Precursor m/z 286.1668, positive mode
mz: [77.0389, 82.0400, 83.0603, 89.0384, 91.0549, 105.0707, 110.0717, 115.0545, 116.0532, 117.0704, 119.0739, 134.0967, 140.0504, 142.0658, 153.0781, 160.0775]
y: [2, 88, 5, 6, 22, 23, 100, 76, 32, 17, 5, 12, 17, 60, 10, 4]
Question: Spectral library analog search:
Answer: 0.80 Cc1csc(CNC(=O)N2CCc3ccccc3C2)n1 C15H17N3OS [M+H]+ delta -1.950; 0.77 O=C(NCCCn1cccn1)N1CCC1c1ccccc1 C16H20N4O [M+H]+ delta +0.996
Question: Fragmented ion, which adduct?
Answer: [M+H]+
Question: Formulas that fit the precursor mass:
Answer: C7H21ClFN9 (+1.0 ppm), C15H19N5O (+2.0 ppm), C11H25ClFN3O2 (-8.4 ppm), C12H23N5OS (-9.8 ppm); 15 CHNOPSFCl formulas within 10 ppm
Question: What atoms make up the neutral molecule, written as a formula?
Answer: C15H19N5O
Question: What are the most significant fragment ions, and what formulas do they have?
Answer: 115.0545 C9H7+; 110.0717 C5H8N3+; 82.0400 C3H4N3+
Question: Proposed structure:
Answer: CCn1cnnc1CNC(=O)N1CCc2ccccc2C1
Question: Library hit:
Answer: N-[(4-ethyl-4H-1,2,4-triazol-3-yl)methyl]-1,2,3,4-tetrahydroisoquinoline-2-carboxamide
Question: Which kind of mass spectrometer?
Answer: Bruker timsTOF Pro 2
Question: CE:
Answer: 60 eV
Question: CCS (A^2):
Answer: 171.9
